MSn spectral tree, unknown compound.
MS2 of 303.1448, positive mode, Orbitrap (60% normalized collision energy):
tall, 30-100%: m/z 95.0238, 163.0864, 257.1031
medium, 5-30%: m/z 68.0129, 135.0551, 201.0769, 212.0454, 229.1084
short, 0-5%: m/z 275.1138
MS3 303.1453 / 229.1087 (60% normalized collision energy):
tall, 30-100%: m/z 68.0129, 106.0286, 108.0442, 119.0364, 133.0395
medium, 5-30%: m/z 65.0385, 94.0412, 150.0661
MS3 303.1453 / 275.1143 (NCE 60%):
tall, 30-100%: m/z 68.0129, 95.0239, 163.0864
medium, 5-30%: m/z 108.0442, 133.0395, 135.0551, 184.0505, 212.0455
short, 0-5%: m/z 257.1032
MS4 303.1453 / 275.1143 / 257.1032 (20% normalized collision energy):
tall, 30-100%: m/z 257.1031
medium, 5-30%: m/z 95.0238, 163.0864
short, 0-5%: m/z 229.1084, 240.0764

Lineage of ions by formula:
C15H19N4O3+, minus C3H6O2 gives C12H13N4O+
C15H19N4O3+, minus C2H4 gives C13H15N4O3+, minus H2O gives C13H13N4O2+
Question: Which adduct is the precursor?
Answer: [M+H]+
Question: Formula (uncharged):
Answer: C15H18N4O3
Question: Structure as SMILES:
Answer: CCOC(=O)c1cnc(Nc2ccc(OCC)cc2)nc1N
